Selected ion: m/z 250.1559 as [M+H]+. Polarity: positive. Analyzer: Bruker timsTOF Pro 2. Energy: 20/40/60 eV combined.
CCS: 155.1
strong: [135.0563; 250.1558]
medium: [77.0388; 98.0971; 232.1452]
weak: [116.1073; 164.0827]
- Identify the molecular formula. C13H19N3O2
- Which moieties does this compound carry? amide, alcohol, pyrazole
- SMILES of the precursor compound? O=C(c1n[nH]c2c1CCC2)N1CCCC(O)CC1
